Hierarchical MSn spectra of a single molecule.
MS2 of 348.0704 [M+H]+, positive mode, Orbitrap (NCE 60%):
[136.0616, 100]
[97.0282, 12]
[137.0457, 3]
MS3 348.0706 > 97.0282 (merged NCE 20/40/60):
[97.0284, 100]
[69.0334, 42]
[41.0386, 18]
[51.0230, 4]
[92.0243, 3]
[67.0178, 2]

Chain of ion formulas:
C10H15N5O7P+ -(C5H10N5O5P)-> C5H5O2+
FORMULA: C10H14N5O7P
CLASS: Nucleosides, nucleotides, and analogues > Purine nucleotides > Purine ribonucleotides
NP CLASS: Carbohydrates; Nucleosides; Purine nucleos(t)ides
SMILES: Nc1ncnc2c1ncn2C1OC(COP(=O)(O)O)C(O)C1O
NAME: 5'-adenylic acid
